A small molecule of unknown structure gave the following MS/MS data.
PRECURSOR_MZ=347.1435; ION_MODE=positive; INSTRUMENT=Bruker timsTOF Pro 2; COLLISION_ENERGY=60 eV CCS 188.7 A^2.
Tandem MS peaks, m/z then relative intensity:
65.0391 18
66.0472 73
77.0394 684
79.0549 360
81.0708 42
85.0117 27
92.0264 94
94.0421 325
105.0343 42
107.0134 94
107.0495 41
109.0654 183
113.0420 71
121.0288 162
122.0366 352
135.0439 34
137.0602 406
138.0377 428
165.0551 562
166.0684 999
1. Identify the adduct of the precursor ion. [M+H]+
2. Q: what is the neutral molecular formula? C18H22N2O3S
3. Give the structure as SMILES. O(C)c1cc(C(=O)NCCc2nc3c(s2)CCCC3)ccc1OC
